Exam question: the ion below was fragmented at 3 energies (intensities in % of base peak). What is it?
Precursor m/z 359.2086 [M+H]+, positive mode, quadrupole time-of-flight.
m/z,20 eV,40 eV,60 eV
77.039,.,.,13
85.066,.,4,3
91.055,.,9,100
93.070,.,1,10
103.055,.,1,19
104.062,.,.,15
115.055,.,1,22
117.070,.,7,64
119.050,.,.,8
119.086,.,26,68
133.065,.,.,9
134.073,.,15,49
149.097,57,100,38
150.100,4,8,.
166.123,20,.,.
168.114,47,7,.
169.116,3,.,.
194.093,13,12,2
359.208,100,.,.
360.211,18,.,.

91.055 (C7H7+) becomes the base peak at high energy, while 359.208 (C19H27N4O3+) holds that role at low energy.
FRAGMENTS: 194.093 C9H12N3O2+, 168.114 C8H14N3O+, 166.123 C10H16NO+, 149.097 C10H13O+, 134.073 C7H8N3+, 119.086 C9H11+, 117.070 C9H9+, 115.055 C9H7+
FORMULA: C19H26N4O3
NAME: 1-[2-(2-methoxy-5-methylphenyl)ethyl]-3-{1-[(oxolan-2-yl)methyl]-1H-pyrazol-4-yl}urea
SMILES: c1(C)ccc(OC)c(CCNC(=O)Nc2cnn(CC3CCCO3)c2)c1
